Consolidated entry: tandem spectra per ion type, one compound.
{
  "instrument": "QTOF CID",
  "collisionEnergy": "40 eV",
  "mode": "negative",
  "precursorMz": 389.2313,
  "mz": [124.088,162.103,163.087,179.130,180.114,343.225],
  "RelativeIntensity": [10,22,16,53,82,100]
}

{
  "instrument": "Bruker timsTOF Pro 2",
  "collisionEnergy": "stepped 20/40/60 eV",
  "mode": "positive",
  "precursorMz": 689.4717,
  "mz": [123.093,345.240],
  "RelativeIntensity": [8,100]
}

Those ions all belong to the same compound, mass 344.2331 from 389.2313 as [M+HCOO]-; 344.2322 from 689.4717 as [2M+H]+.
Formula: C18H28N6O
Fragments: from the [M+HCOO]- precursor, 343.225 C18H27N6O-; 180.114 C9H14N3O-; 179.130 C9H15N4-; 163.087 C9H11N2O-; 162.103 C9H12N3-
Smiles: Cc1nn(C)c(C)c1CCC(=O)NC1CCc2nnc(C(C)C)n2C1
